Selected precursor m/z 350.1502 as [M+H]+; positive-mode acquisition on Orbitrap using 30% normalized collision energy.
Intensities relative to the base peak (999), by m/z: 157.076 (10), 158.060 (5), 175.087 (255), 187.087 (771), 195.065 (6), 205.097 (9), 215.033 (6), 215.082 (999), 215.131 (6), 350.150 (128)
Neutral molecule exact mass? 349.1426. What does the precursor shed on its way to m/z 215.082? C8H9NO. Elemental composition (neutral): C20H19N3O3. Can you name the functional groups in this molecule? amide; ketone; benzene ring; pyrimidine. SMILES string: CCc1nc(OCC(=O)Nc2cccc(C(C)=O)c2)c2ccccc2n1.
